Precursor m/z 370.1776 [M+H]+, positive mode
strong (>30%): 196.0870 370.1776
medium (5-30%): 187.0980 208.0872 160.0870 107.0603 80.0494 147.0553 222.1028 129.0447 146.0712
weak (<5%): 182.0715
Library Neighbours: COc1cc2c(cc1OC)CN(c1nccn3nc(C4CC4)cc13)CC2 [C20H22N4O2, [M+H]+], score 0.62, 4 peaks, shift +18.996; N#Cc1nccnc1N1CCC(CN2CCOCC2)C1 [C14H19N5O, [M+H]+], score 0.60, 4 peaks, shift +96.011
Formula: C21H19N7
Fragments: 222.1028 C14H12N3+; 208.0872 C13H10N3+; 196.0870 C12H10N3+; 187.0980 C10H11N4+; 160.0870 C9H10N3+
Rdbe: 16
Class: Diazanaphthalenes / Naphthyridines
Smiles: Cc1ncc(C)n2nc(C3CC3c3nc4c5cccnc5ccn4c3C)nc12
Instrument: Orbitrap ID-X
Collision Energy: NCE 20/60 merged
